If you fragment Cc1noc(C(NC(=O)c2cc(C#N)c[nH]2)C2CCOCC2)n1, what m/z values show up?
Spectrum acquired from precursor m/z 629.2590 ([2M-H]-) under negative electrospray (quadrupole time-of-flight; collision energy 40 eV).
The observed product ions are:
134.0346   11 C6H4N3O-; 200.0814   4 C11H10N3O-; 230.0941   16 C12H12N3O2-; 243.0884   3 C12H11N4O2-; 314.1250   100 C15H16N5O3-
